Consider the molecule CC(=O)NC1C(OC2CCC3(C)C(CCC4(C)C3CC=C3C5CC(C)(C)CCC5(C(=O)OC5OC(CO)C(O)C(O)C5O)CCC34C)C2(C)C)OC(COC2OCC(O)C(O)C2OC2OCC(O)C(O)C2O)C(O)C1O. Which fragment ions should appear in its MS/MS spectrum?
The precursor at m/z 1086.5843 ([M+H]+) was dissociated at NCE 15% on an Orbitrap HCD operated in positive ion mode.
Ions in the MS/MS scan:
strong (>30%): 204.0870 [C8H14NO5+] 336.1294 468.1713 [C18H30NO13+]
medium (5-30%): 168.0657 222.0977 354.1398
weak (<5%): 126.0553 138.0552 186.0766 486.1812 [C18H32NO14+]
